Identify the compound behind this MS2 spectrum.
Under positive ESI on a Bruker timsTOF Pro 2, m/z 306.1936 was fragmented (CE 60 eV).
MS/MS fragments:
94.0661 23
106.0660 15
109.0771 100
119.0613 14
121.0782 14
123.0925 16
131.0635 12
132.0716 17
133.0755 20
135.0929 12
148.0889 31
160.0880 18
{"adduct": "[M+H]+", "neutral_mass": "305.1852", "precursor_ion": "C15H24N5O2+", "formula": "C15H23N5O2", "groups": "secondary amine; pyrazole", "smiles": "C(C)(C)c1nnc(CNC2CCOC2c2cn(C)nc2C)o1"}
